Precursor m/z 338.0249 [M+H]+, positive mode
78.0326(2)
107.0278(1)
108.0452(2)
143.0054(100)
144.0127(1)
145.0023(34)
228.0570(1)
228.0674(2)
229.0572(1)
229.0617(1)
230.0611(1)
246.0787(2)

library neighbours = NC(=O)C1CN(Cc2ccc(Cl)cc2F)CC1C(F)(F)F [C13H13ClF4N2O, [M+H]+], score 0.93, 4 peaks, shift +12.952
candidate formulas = C12H13ClFNO5S (-3.2 ppm), C8H9ClFN7O3S (+4.8 ppm), C7H17Cl2N5O2S2 (-7.3 ppm), C9HF6N7O (+8.7 ppm); 101 CHNOPSFCl formulas within 10 ppm
formula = C12H13ClFNO5S
fragments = 143.0054 C7H5ClF+
smiles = O=C(O)C1COCCN1S(=O)(=O)Cc1c(F)cccc1Cl
name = 4-[(2-chloro-6-fluorophenyl)methanesulfonyl]morpholine-3-carboxylic acid
instrument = Bruker timsTOF Pro 2
collision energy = 40 eV
ccs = 172.2
